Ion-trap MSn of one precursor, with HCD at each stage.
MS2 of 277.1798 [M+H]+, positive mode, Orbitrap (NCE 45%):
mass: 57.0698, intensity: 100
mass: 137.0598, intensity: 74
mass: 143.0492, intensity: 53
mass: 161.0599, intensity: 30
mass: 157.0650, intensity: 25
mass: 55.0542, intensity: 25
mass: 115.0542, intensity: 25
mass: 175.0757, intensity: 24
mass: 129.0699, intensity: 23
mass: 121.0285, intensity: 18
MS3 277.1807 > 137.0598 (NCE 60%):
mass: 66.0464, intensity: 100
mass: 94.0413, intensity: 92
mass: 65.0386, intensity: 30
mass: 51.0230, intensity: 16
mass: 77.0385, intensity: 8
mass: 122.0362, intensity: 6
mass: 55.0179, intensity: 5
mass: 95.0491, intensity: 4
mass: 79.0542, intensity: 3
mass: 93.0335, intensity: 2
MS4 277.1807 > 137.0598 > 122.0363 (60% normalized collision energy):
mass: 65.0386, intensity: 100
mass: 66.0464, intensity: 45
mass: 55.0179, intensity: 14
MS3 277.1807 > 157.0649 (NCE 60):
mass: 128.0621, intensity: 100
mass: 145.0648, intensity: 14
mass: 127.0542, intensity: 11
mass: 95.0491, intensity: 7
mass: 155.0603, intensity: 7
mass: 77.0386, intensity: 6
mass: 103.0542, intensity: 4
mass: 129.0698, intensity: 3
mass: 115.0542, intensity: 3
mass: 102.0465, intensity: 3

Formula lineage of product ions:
C17H25O3+ -(C9H16O)-> C8H9O2+ -(CH3)-> C7H6O2+
C17H25O3+ -(C6H16O2)-> C11H9O+
1. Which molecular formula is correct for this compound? C17H24O3
2. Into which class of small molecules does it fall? Hydroxycinnamic acids and derivatives
3. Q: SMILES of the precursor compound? CCCCCCCC(=O)C=Cc1ccc(O)c(OC)c1
